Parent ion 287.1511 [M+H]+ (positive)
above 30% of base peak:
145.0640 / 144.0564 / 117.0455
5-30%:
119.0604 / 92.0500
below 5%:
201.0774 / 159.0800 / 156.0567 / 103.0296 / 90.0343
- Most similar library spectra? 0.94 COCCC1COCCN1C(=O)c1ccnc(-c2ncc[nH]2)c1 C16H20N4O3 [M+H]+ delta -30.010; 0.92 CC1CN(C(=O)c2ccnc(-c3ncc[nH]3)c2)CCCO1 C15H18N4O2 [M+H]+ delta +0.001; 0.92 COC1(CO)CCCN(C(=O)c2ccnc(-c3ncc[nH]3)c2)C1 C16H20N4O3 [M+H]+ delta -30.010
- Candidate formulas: C8H18N10S (+0.6 ppm), C13H23N2O3P (-2.8 ppm), C15H18N4O2 (+3.0 ppm); 23 CHNOPSFCl formulas within 10 ppm
- So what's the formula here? C15H18N4O2
- Can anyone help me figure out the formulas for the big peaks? 144.0564 C8H6N3+; 119.0604 C7H7N2+; 117.0455 C7H5N2+; 92.0500 C6H6N+
- What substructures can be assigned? amide, pyridine, imidazole
- Best-matching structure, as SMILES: CC1COCCCN1C(=O)c1ccnc(-c2ncc[nH]2)c1
- Chemical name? 4-[2-(1H-imidazol-2-yl)pyridine-4-carbonyl]-3-methyl-1,4-oxazepane
- Which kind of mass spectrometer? Bruker timsTOF Pro 2
- CE: 60 eV
- CCS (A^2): 172.4
